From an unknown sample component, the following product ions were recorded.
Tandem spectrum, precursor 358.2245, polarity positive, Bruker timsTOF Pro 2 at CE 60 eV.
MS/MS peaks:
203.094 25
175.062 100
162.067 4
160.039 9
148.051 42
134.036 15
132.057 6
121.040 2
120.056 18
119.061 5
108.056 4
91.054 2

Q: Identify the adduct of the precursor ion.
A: [M+H]+
Q: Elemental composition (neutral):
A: C19H27N5O2
Q: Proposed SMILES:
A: C1(OCC)CC2(CCN(C(=O)c3cn(CC)nc3-c3cnn(C)c3)C2)C1
